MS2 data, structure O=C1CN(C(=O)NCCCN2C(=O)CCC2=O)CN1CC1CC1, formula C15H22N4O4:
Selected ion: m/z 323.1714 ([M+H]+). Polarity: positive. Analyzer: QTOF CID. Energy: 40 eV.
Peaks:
[84.081,51],
[87.055,17],
[112.040,8],
[140.071,100],
[141.104,7],
[142.074,5],
[183.074,11],
[183.079,9]
CCS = 183.2
